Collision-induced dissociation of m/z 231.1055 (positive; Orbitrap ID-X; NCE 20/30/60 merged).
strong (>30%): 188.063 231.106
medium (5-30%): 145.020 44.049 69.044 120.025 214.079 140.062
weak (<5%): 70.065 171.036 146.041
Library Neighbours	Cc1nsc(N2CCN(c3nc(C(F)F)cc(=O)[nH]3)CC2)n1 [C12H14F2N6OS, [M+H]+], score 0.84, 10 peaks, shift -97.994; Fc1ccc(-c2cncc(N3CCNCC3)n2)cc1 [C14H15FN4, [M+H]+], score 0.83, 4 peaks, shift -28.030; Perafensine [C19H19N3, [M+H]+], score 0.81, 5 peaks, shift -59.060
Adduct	[M+H]+
Formula	C9H12F2N4O
Fragments	214.079 C9H10F2N3O+; 188.063 C7H8F2N3O+; 145.020 C5H3F2N2O+; 69.044 C3H5N2+; 44.049 C2H6N+
Smiles	O=c1cc(C(F)F)[nH]c(N2CCNCC2)n1
